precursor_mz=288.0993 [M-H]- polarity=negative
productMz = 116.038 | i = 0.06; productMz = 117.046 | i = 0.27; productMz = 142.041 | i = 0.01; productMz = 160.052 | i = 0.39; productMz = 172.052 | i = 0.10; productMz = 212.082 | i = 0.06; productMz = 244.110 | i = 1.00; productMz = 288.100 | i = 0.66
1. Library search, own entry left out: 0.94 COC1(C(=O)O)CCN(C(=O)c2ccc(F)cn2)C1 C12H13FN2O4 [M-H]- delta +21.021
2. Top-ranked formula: C14H15N3O4
3. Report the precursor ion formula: C14H14N3O4-
4. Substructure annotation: carboxylic acid; amide; methoxy; benzene ring; pyrrolidine; pyrazole
5. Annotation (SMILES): c1cc2[nH]ncc2cc1C(=O)N1CCC(OC)(C(=O)O)C1
6. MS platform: Bruker timsTOF Pro 2
7. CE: 20/40/60 eV combined
8. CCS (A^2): 172.6
